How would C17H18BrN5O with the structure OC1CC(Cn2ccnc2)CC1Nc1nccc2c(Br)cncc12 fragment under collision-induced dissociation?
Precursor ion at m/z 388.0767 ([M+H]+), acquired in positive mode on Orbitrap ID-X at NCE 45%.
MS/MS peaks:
67.054|0.08 (C5H7+)
69.045|0.37 (C3H5N2+)
79.054|0.41 (C6H7+)
97.065|0.27 (C6H9O+)
223.982|1.00 (C8H7BrN3+)
235.982|0.23 (C9H7BrN3+)
302.029|0.38 (C14H13BrN3+)
320.039|0.41 (C14H15BrN3O+)
